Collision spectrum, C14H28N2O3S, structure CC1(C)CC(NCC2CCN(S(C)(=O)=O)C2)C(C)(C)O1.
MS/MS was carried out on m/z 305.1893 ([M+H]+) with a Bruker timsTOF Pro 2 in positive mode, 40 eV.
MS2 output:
s [30-100%]: m/z 84.0807
m [5-30%]: m/z 249.1283, 231.1166, 162.0585, 160.0430, 108.0115, 102.0915, 82.0649
w [0-5%]: m/z 136.1113, 124.1122, 67.0543
Ion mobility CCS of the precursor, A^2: 168.3
